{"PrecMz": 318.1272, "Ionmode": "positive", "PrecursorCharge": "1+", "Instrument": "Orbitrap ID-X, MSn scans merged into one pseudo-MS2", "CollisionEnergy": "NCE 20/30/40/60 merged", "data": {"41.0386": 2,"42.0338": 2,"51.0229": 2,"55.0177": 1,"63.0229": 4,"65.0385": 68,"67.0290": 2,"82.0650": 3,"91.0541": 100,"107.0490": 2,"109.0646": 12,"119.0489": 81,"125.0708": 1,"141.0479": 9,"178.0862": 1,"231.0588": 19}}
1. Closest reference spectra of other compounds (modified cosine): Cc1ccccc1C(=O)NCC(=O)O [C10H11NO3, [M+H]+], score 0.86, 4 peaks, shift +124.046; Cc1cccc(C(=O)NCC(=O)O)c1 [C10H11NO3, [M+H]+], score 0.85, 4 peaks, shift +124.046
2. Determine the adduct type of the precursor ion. [M+H]+
3. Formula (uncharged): C16H19N3O2S
4. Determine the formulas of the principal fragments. 119.0489 C8H7O+, 91.0541 C7H7+, 65.0385 C5H5+
5. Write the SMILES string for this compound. c1ccc(C)cc1C(=O)Nc1ncc(CN2CCOCC2)s1
